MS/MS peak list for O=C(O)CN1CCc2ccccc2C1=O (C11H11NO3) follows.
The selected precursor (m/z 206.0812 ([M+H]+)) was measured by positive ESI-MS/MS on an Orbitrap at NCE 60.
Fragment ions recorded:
m/z               RelativeIntensity
-----------------------------------
130.0650          100
91.0539           72
145.0521          60
160.0757          56
119.0489          45
103.0540          31
117.0571          29
115.0540          24
